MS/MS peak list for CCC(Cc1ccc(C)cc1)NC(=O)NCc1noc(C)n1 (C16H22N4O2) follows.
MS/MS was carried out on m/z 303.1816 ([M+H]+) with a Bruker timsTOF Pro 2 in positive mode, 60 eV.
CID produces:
peakList = [(105.071, 1.00, "C8H9+"), (77.040, 0.22, "C6H5+"), (79.054, 0.18, "C6H7+"), (103.054, 0.14, "C8H7+"), (77.037, 0.04)]
CCS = 252.8
